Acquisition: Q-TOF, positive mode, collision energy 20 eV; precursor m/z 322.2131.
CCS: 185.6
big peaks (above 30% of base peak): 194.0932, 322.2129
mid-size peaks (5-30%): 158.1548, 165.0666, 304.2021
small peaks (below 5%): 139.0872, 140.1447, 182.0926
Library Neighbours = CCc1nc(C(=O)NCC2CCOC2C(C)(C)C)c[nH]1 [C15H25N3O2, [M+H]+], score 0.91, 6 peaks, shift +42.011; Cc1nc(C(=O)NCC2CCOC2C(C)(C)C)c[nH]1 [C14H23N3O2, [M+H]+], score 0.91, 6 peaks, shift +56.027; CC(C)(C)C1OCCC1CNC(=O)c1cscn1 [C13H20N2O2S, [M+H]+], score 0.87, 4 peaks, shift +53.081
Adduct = [M+H]+
Formula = C17H27N3O3
Neutral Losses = H2O (water) to 304.2021
Groups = methoxy, urea, pyridine
Smiles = COc1ccc(C)nc1NC(=O)NCC1CC(C)(C)OC1(C)C
